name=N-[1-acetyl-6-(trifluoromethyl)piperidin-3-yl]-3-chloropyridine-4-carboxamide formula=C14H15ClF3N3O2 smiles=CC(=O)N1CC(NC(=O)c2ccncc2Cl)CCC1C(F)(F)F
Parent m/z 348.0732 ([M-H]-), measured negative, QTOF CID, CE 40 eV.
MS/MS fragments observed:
111.995 100; 131.060 2; 133.043 3; 148.037 8; 171.076 2; 173.052 69; 193.058 6; 215.065 2; 258.011 3
Ion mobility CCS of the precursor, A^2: 173.0
